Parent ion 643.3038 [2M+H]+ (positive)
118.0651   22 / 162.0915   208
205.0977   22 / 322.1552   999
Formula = C19H19N3O2
Groups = amide, benzene ring, indole
Name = N-[1-(3-acetamidophenyl)ethyl]-1H-indole-2-carboxamide
Smiles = c1(C(C)NC(=O)c2cc3ccccc3[nH]2)cccc(NC(C)=O)c1
Instrument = Bruker timsTOF Pro 2
Collision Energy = 20 eV
Ccs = 242.5
